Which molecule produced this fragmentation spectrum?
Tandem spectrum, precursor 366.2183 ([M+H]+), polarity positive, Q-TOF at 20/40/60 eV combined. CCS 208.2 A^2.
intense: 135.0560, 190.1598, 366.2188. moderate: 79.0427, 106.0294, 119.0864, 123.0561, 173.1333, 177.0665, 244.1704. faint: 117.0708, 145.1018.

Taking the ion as [M+H]+, the neutral mass is 366.2183 - 1.0073 = 365.2110 Da.
Accurate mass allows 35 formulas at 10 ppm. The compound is C22H27N3O2 (+1.9 ppm, 11 rings plus double bonds).
What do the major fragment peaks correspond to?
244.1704 C16H22NO+, loss of C6H6N2O
190.1598 C13H20N+, loss of C9H8N2O2
177.0665 C9H9N2O2+, loss of C13H19N
173.1333 C13H17+, loss of C9H11N3O2
135.0560 C7H7N2O+, loss of C15H21NO
123.0561 C6H7N2O+, loss of C16H21NO
119.0864 C9H11+, loss of C13H17N3O2
106.0294 C6H4NO+, loss of C16H24N2O
79.0427 C5H5N+, loss of C17H23N2O2
Cleaved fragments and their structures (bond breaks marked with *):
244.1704 *CCC(=O)N1CCCC(c2ccc(CC)cc2)C1
190.1598 *N1CCCC(c2ccc(CC)cc2)C1
177.0665 *C(=O)CCNC(=O)c1ccncc1
173.1333 *CCCC(C*)c1ccc(CC)cc1
Output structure CCc1ccc(C2CCCN(C(=O)CCNC(=O)c3ccncc3)C2)cc1, formula C22H27N3O2.
